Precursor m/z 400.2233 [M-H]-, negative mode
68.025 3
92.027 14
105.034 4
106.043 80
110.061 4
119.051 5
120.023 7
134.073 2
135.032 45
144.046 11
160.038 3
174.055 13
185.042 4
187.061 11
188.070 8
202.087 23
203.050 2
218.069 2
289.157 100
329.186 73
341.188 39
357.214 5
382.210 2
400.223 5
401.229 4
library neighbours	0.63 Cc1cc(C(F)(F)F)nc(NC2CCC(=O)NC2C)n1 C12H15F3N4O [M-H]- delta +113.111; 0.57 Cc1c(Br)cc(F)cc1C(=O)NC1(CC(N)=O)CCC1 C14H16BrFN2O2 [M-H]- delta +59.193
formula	C22H31N3O4
groups	amide, benzene ring, piperidine
name	N-[1-(carbamoylmethyl)cyclobutyl]-4-[2-(2,6-dimethylpiperidin-1-yl)-2-oxoethoxy]benzamide
smiles	CC1CCCC(C)N1C(=O)COc1ccc(C(=O)NC2(CC(N)=O)CCC2)cc1
instrument	Bruker timsTOF Pro 2
collision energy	40 eV
ccs	210.7
